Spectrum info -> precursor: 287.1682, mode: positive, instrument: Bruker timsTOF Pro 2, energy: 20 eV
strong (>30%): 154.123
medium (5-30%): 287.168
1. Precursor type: [M+H]+
2. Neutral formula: C13H20F2N4O
3. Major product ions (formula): 154.123 C9H16NO+
4. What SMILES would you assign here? CC1CN(Cc2ncnn2CC(F)F)CC2(CCC2)O1
